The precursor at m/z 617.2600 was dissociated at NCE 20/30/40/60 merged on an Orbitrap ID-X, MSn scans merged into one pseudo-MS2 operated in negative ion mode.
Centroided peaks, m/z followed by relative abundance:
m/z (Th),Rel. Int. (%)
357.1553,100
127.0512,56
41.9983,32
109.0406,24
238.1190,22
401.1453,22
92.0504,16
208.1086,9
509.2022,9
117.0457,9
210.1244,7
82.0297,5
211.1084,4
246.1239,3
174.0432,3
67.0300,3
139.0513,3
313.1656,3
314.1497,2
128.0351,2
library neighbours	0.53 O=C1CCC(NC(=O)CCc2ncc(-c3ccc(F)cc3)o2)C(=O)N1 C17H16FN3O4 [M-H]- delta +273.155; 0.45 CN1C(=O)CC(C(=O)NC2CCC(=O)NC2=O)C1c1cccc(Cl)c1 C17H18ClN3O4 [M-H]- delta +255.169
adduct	[M-H]-
formula	C33H38N4O8
precursor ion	C33H37N4O8-
fragments	127.0512 C5H7N2O2-; 109.0406 C5H5N2O-; 41.9983 CNO-
diagnostic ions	41.9983 = cyanate
rdbe	17
smiles	O=C(CCC(NC(=O)OCc1ccccc1)C(=O)O)NCCCCC(NC(=O)OCc1ccccc1)C(=O)Nc1ccccc1
